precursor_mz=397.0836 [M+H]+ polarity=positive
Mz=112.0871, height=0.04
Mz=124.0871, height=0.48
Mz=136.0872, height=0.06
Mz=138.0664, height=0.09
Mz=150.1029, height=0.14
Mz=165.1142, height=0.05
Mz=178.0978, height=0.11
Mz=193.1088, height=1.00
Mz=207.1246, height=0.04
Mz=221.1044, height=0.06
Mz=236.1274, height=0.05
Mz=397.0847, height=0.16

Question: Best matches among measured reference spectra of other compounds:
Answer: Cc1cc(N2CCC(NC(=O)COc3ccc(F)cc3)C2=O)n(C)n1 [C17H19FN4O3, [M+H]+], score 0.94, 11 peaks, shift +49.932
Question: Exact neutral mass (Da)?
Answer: 396.0756
Question: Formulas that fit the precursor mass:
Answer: C17H18Cl2N4O3 (+1.8 ppm), C19H18ClFO6 (-3.2 ppm), C10H20ClF2N4O6P (-3.5 ppm), C20H16N2O5S (-4.2 ppm), C10H20ClF3N6OS2 (-4.4 ppm); 221 CHNOPSFCl formulas within 10 ppm
Question: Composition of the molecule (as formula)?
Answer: C17H18Cl2N4O3
Question: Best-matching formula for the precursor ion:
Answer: C17H19Cl2N4O3+
Question: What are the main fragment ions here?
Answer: 193.1088 C9H13N4O+, 178.0978 C9H12N3O+, 150.1029 C8H12N3+, 138.0664 C6H8N3O+, 124.0871 C6H10N3+
Question: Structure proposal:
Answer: Cc1cc(N2CCC(NC(=O)COc3ccc(Cl)c(Cl)c3)C2=O)n(C)n1
Question: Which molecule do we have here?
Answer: 2-(3,4-dichlorophenoxy)-N-[1-(1,3-dimethyl-1H-pyrazol-5-yl)-2-oxopyrrolidin-3-yl]acetamide
Question: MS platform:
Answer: Bruker timsTOF Pro 2
Question: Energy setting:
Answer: 40 eV
Question: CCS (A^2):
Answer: 195.9
